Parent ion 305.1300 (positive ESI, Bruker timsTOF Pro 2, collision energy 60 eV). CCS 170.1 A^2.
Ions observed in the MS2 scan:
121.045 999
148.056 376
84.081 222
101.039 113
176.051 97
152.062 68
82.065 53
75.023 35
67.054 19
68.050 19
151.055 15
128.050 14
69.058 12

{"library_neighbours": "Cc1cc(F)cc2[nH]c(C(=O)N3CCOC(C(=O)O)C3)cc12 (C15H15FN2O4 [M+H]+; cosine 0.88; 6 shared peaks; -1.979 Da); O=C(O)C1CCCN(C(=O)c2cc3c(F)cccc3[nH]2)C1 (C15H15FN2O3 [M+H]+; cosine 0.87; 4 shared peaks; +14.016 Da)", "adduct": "[M+H]+", "neutral_mass": "304.1223", "formula": "C16H17FN2O3", "smiles": "Cc1ccc(F)c2[nH]c(C(=O)N3CCC(C)(C(=O)O)C3)cc12"}
